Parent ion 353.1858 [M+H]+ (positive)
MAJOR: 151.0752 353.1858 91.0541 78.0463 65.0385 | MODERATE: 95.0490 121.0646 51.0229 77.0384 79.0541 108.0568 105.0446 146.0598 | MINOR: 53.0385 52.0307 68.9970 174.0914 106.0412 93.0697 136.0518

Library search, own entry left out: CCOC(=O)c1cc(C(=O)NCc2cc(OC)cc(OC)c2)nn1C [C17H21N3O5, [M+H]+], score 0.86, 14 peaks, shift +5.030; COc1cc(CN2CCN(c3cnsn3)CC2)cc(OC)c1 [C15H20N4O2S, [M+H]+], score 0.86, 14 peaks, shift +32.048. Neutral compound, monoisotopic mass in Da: 352.1787. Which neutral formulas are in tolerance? C21H24N2O3 (-0.5 ppm), C11H22F2N8O3 (+0.7 ppm), C18H28ClF3O (+1.3 ppm), C13H26ClFN6O2 (-1.3 ppm), C14H30ClN4O2P (-2.7 ppm); 21 CHNOPSFCl formulas within 5 ppm. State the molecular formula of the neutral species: C21H24N2O3. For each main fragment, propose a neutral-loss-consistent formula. 151.0752 C9H11O2+, 121.0646 C8H9O+, 95.0490 C6H7O+, 91.0541 C7H7+, 78.0463 C6H6+, 77.0384 C6H5+, 65.0385 C5H5+, 51.0229 C4H3+. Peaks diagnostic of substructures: 91.0541 = benzyl/tropylium; 77.0384 = phenyl. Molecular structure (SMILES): COc1cc(CN2CCCC(c3nc4ccccc4o3)C2)cc(OC)c1. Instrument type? Orbitrap ID-X, MSn scans merged into one pseudo-MS2. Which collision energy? stepped or merged NCE 20/40/45/60.
